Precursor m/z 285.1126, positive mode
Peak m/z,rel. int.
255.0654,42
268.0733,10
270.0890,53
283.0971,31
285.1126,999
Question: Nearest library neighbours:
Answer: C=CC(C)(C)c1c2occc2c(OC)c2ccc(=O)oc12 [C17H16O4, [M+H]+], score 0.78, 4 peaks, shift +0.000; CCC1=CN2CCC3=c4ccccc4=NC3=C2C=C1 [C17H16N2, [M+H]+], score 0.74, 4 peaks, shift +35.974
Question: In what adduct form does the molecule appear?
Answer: [M+H]+
Question: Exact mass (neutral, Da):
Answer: 284.1049
Question: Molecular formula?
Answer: C17H16O4
Question: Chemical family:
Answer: Coumarins and derivatives / Furanocoumarins
Question: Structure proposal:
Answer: C=CC(C)(C)c1c2ccoc2c(OC)c2oc(=O)ccc12
Question: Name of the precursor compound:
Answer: Benahorin
Question: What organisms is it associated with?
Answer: Ruta pinnata
Question: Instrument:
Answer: Orbitrap ID-X
Question: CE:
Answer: NCE 20
